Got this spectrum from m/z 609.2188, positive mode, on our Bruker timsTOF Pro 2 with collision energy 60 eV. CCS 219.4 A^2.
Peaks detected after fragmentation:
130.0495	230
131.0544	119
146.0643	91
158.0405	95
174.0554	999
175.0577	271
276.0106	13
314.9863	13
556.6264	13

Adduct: [2M+H]+
Neutral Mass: 304.1059
Formula: C15H16N2O5
Fragments: 174.0554 C10H8NO2+, 130.0495 C5H8NO3+
Smiles: COc1ccc2[nH]c(C(=O)N3CCOC(C(=O)O)C3)cc2c1
Name: 4-(5-methoxy-1H-indole-2-carbonyl)morpholine-2-carboxylic acid
